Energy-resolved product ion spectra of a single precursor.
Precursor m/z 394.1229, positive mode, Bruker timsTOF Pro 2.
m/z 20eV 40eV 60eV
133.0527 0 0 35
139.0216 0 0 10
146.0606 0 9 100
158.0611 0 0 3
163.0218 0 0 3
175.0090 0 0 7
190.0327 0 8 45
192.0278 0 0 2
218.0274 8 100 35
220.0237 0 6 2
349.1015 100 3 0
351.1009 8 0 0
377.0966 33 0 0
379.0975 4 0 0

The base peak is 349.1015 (C20H17N2O2S+) when the collision energy is low and 146.0606 (C9H8NO+) when it is high.
Ionization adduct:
[M+H]+
Assign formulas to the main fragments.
377.0966 C21H17N2O3S+, 349.1015 C20H17N2O2S+, 218.0274 C11H8NO2S+, 190.0327 C10H8NOS+, 146.0606 C9H8NO+, 133.0527 C8H7NO+
Suggest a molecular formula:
C21H19N3O3S
Can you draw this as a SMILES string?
COc1ccc(-c2nc(C(=O)N3Cc4ccccc4CC3C(N)=O)cs2)cc1
